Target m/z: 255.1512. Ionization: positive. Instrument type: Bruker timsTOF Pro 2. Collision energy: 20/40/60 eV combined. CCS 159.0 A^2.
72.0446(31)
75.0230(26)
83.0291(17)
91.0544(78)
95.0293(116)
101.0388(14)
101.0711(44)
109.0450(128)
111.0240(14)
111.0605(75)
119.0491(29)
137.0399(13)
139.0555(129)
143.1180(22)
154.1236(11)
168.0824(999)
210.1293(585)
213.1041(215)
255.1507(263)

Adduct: [M+H]+
Formula: C13H19FN2O2
Precursor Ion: C13H20FN2O2+
Fragments: 213.1041 C10H14FN2O2+; 210.1293 C12H17FNO+; 168.0824 C9H11FNO+; 139.0555 C8H8FO+; 109.0450 C7H6F+
Neutral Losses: C3H6 (propene) to 213.1041, CH3NO (formamide (or NH3 + CO)) to 210.1293
Smiles: CC(C)N(CCOc1ccc(F)cc1)CC(N)=O
